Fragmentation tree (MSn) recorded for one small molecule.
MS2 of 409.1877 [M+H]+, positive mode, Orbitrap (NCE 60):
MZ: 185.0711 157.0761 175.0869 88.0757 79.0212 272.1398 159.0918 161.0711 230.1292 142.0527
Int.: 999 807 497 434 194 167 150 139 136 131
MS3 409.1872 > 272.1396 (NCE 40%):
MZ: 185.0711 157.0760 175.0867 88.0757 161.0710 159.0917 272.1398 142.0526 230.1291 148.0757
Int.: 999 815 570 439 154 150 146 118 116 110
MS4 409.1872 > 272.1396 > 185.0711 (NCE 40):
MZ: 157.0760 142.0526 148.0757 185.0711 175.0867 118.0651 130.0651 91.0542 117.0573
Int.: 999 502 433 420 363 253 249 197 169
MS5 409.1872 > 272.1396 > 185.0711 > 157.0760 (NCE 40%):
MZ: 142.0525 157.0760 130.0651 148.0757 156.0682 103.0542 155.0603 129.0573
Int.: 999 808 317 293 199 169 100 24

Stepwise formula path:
C22H25N4O4+ -(C7H7NO2)-> C15H18N3O2+ -(C4H9NO)-> C11H9N2O+ -(CO)-> C10H9N2+
Empirical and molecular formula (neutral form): C22H24N4O4. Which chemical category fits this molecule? Pyridopyrimidines. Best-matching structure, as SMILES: Cc1cc(C(C)Nc2ccccc2C(=O)O)c2nc(N3CCOCC3)cc(=O)n2c1.
